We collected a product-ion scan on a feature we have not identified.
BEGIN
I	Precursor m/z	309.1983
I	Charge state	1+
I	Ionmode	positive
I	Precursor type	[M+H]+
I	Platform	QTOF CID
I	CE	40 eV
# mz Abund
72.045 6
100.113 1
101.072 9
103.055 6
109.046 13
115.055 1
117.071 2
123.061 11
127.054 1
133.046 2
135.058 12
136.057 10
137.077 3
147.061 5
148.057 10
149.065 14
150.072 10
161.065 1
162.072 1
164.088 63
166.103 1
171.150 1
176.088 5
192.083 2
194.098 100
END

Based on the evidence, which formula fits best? C17H25FN2O2. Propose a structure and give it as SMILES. c1cc(F)cc(C2CN(CC(=O)NC(C)C(C)C)CCO2)c1. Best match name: 2-[2-(3-fluorophenyl)morpholin-4-yl]-N-(3-methylbutan-2-yl)acetamide.
